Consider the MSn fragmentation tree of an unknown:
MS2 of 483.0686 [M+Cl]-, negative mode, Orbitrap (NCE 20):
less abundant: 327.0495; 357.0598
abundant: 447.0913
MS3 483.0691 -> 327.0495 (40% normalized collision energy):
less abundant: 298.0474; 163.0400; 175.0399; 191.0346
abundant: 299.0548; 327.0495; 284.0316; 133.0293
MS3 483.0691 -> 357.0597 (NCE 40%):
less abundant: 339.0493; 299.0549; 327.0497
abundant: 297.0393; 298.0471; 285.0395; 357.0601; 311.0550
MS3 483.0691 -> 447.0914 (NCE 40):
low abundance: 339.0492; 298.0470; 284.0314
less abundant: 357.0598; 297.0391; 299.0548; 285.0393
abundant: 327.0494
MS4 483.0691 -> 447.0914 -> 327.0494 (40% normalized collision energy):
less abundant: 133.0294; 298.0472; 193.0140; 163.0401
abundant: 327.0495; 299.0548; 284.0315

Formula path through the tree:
C21H20ClO11- -(ClH)-> C21H19O11- -(C4H8O4)-> C17H11O7-
formula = C21H20O11
class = Flavonoids / Flavonoid glycosides
np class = Shikimates and Phenylpropanoids / Flavonoids / Flavones
smiles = O1C(CO)C(O)C(O)C(O)C1c1c(O)cc(O)c2c(=O)cc(-c3ccc(O)c(O)c3)oc12
name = Orientin
